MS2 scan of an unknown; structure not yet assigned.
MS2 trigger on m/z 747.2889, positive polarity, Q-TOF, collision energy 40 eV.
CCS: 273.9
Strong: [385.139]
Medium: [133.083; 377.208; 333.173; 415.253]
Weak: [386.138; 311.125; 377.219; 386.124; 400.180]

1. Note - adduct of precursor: [2M+Na]+
2. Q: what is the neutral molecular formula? C19H18N6O2
3. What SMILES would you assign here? Cc1cc(C)n(-c2ccc(-c3noc(-c4noc5c4CCCC5)n3)cn2)n1
